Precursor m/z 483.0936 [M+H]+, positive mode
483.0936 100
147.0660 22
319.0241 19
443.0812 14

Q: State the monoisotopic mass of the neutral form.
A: 482.0870
Q: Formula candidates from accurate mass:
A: C21H18F4N4OS2 (+1.1 ppm), C23H14ClF3N6O (-1.3 ppm), C18H20ClN6O6P (-1.5 ppm), C20H17F3N4O5S (-1.8 ppm), C20H24Cl2N6S2 (-3.7 ppm); 247 CHNOPSFCl formulas within 5 ppm
Q: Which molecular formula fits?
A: C23H14ClF3N6O
Q: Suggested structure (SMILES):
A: c12cccnc1c(NC(c1cc3cccc(Cl)c3nc1-c1ccc[n+]([O-])c1)C(F)(F)F)ncn2
Q: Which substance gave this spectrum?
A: Seletalisib
Q: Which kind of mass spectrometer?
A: Orbitrap ID-X
Q: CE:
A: NCE 20
